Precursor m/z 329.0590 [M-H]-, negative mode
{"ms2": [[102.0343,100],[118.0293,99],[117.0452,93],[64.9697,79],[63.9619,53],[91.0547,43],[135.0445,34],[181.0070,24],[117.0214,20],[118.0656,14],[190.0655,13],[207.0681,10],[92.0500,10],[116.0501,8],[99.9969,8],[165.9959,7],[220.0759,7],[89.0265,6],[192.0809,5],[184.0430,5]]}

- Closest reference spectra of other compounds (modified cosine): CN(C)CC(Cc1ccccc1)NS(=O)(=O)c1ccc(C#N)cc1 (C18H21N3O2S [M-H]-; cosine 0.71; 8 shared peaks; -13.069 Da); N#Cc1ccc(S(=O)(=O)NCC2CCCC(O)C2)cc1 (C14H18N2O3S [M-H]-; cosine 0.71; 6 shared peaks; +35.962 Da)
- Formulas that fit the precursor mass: C9H16F5O5P (+2.2 ppm), C14H16F2N2OS2 (-2.8 ppm), C12H7F5N6 (+3.2 ppm), C16H14N2O4S (-3.5 ppm); 46 CHNOPSFCl formulas within 5 ppm
- Anyone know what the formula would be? C16H14N2O4S
- Structure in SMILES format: N#Cc1ccccc1S(=O)(=O)NCCc1cccc(C(=O)O)c1
- Instrument: Orbitrap ID-X
- Collision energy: 60% (normalized)
